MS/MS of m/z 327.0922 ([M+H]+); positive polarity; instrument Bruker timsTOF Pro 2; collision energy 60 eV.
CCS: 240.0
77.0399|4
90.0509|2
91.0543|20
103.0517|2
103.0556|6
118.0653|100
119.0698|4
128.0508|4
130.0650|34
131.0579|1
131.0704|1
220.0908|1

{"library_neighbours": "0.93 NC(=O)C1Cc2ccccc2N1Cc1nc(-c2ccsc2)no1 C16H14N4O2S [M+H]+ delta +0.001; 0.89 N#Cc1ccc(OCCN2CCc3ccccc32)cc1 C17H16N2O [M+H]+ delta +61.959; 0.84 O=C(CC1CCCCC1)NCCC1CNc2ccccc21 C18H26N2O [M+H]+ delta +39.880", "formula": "C16H14N4O2S", "precursor_ion": "C16H15N4O2S+", "fragments": "130.0650 C9H8N+; 118.0653 C8H8N+; 91.0543 C7H7+", "diagnostic_ions": "91.0543 = benzyl/tropylium, 77.0399 = phenyl", "smiles": "NC(=O)C1Cc2ccccc2N1Cc1nc(-c2cccs2)no1"}
